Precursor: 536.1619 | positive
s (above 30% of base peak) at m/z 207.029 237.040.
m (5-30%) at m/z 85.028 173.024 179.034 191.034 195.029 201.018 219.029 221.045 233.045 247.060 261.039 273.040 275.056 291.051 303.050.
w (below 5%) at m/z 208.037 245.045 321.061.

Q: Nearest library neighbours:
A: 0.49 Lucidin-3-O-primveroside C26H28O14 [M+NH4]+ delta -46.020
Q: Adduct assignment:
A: [M+NH4]+
Q: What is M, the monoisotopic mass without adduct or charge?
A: 518.1272
Q: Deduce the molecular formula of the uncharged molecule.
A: C21H26O15
Q: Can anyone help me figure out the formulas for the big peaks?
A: 261.039 C13H9O6+, 237.040 C11H9O6+, 219.029 C11H7O5+, 207.029 C10H7O5+, 201.018 C11H5O4+
Q: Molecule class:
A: Coumarins and derivatives / Coumarin glycosides
Q: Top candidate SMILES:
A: O=c1ccc2c(O)c(C3OC(CO)C(O)C(O)C3O)c(O)c(OC3OC(CO)C(O)C(O)C3O)c2o1
Q: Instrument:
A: Orbitrap ID-X
Q: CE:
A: NCE 60
